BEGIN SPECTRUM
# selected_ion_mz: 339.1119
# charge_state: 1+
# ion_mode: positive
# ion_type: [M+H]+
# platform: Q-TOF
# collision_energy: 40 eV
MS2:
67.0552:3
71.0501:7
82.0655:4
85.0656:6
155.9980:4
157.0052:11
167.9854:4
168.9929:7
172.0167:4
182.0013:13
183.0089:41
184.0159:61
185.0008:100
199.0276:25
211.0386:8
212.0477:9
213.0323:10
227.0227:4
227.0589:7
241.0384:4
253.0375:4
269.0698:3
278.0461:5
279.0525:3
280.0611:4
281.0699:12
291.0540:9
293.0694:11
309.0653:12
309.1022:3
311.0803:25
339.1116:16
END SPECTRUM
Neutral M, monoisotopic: 338.1033. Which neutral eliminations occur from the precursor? C2H4 (ethylene) to 311.0803. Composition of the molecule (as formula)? C16H19ClN2O4. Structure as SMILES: CCOc1c(Cl)cc(-c2nnc(C3CCCOC3)o2)cc1OC.
